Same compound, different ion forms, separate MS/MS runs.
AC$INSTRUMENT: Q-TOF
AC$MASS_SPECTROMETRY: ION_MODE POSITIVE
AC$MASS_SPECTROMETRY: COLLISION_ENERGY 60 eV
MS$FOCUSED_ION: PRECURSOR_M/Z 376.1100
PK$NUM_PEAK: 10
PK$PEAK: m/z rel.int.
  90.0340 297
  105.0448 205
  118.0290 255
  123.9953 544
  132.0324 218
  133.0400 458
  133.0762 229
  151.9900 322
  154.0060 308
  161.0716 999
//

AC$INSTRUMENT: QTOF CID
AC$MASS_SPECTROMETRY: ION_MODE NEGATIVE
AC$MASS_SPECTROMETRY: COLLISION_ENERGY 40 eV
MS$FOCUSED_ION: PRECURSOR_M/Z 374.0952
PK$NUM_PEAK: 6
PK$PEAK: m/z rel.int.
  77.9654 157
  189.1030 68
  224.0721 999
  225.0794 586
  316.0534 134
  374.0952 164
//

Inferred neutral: 375.1027 from 376.1100 as [M+H]+; 375.1025 from 374.0952 as [M-H]-
What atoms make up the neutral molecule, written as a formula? C15H22ClN3O4S. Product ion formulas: from the [M-H]- precursor, 316.0534 C12H15ClN3O3S-, 225.0794 C11H14ClN2O-, 189.1030 C11H13N2O-, 77.9654 NO2S-. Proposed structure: CCN(CC)C(=O)c1ccc(NS(=O)(=O)N2CC(OC)C2)cc1Cl.
